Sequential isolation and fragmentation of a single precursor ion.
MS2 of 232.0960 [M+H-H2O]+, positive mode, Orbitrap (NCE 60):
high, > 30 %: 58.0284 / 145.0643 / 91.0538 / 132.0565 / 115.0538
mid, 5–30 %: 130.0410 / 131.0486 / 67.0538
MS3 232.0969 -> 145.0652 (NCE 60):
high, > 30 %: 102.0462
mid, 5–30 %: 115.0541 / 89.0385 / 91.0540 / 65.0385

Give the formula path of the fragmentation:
C13H14NO3+ -(C3H5NO2)-> C10H9O+
1. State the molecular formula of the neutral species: C13H15NO4
2. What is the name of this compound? 2-(4-methoxyphenyl)-1-methyl-5-oxopyrrolidine-3-carboxylic acid
3. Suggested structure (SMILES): COc1ccc(C2C(C(=O)O)CC(=O)N2C)cc1
